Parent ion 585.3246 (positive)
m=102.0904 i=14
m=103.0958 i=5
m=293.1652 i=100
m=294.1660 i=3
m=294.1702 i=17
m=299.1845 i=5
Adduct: [2M+H]+
Formula: C16H21FN2O2
Fragments: 102.0904 C5H12NO+
Smiles: c1ccc(C2(CNC(=O)NC3CCCOC3)CC2)cc1F
Instrument: Bruker timsTOF Pro 2
Collision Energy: 20 eV
Ccs: 237.9
